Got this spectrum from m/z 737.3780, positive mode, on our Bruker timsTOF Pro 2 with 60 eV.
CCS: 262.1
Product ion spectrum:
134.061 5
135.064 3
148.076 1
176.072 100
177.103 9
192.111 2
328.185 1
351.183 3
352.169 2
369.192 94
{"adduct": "[2M+H]+", "formula": "C20H24N4O3", "groups": "amide, benzene ring, pyridine, morpholine", "smiles": "c1ccc(CNC(=O)c2cccc(NC(C)=O)c2C)nc1N1CCOCC1"}
